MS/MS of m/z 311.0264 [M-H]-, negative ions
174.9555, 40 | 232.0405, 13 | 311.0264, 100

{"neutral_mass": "312.0335", "candidate_formulas": "C13H13ClN2O3S (+0.4 ppm), C12H13N2O4PS (+1.0 ppm), C14H8F4N2S (-2.4 ppm), C8H14Cl2N6OS (+3.2 ppm), C10H11ClF2N2O5 (+3.9 ppm); 50 CHNOPSFCl formulas within 5 ppm", "formula": "C13H13ClN2O3S", "smiles": "COc1cc(S(=O)(=O)Nc2cccc(C)n2)ccc1Cl", "instrument": "Orbitrap ID-X", "collision_energy": "NCE 20"}
